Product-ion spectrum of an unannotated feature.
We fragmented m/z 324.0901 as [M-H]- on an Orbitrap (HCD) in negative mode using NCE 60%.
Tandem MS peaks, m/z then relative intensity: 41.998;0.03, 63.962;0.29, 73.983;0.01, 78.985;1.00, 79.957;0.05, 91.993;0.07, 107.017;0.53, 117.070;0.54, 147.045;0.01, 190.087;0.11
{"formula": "C15H19NO5S", "smiles": "CC(C(=O)N1CC(C(=O)O)C(c2ccccc2)C1)S(C)(=O)=O"}
